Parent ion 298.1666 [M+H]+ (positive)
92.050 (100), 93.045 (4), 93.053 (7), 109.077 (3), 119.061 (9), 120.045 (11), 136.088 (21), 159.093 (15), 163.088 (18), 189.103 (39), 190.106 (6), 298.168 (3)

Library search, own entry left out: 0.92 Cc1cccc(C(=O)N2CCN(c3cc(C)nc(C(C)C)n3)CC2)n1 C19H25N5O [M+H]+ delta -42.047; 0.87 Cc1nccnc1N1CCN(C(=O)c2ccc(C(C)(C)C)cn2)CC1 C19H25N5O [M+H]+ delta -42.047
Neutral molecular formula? C16H19N5O
Peak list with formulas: 189.103 C11H13N2O+, 136.088 C7H10N3+, 92.050 C6H6N+
Which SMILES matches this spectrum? Cc1cccc(C(=O)N2CCN(c3ccnc(C)n3)CC2)n1
Proper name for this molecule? 2-methyl-4-[4-(6-methylpyridine-2-carbonyl)piperazin-1-yl]pyrimidine
Instrument: Bruker timsTOF Pro 2
Collision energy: 40 eV
Collision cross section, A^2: 176.0
